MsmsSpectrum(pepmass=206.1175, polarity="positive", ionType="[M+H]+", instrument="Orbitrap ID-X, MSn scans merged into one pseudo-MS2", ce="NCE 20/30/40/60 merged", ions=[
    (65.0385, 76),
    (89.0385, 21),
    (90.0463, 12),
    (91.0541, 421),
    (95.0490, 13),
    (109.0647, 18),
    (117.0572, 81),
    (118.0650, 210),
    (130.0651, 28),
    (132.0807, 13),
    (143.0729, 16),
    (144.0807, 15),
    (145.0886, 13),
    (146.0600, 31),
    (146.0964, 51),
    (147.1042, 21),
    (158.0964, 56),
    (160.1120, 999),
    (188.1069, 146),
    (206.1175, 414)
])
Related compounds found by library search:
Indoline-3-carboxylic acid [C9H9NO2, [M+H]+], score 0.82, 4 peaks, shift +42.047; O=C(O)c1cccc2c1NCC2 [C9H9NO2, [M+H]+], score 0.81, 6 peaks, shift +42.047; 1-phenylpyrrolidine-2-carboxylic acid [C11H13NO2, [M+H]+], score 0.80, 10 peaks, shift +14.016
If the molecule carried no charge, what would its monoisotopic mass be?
205.1103
Composition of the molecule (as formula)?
C12H15NO2
MS2 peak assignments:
160.1120 C11H14N+; 118.0650 C8H8N+; 91.0541 C7H7+
Which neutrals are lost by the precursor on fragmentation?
CH2O2 (formic acid (or H2O + CO)) to 160.1120
What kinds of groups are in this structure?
carboxylic acid; aniline nitrogen; benzene ring; pyrrolidine
Resolved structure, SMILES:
O=C(O)Cc1ccccc1N1CCCC1
